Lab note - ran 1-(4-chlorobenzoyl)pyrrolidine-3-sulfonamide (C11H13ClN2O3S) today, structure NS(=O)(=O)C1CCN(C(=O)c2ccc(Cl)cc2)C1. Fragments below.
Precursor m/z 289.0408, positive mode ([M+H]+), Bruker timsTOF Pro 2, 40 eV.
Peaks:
(75.0232;30)  (110.9998;518)  (138.9951;1000)
CCS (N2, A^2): 160.0
